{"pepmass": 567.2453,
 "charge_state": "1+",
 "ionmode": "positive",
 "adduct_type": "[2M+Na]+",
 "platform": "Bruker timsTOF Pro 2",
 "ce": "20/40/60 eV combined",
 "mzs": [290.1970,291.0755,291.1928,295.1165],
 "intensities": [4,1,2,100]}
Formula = C14H16N4O2
Fragments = 295.1165 C14H16N4NaO2+
